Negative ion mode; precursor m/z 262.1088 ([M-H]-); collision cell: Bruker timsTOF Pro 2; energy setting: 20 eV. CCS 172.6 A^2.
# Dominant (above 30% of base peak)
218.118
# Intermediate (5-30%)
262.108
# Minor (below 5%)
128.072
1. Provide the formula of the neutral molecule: C14H17NO4
2. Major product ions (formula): 218.118 C13H16NO2-, 128.072 C6H10NO2-
3. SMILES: COC(C(=O)Nc1ccc(C)c(C(=O)O)c1)C1CC1
